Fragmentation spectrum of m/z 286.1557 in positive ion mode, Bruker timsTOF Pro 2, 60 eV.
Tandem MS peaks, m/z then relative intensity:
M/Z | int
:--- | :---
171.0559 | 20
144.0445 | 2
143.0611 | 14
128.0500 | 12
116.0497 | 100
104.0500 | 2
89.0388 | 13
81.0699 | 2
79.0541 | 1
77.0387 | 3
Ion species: [M+H]+
Elemental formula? C16H19N3O2
Best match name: N-{[1-(hydroxymethyl)cyclobutyl]methyl}-2-phenyl-1H-imidazole-4-carboxamide
Canonical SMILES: O=C(NCC1(CO)CCC1)c1c[nH]c(-c2ccccc2)n1
